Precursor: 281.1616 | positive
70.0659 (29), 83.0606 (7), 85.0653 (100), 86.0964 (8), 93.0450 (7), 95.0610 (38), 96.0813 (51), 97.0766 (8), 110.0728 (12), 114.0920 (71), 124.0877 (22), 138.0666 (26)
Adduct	[M+H]+
Candidate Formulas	C13H20N4O3 (+2.8 ppm), C11H22F2N4S (+3.6 ppm), C11H17FN8 (-6.1 ppm); 12 CHNOPSFCl formulas within 10 ppm
Formula	C13H20N4O3
Fragments	114.0920 C6H12NO+; 96.0813 C6H10N+; 95.0610 C5H7N2+; 85.0653 C5H9O+; 70.0659 C4H8N+
Groups	amide; lactam; alcohol; pyrazole
Smiles	Cc1c(NC(=O)CN2CCCCC(O)C2=O)cnn1C
Instrument	Bruker timsTOF Pro 2
Collision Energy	60 eV
Ccs	169.7
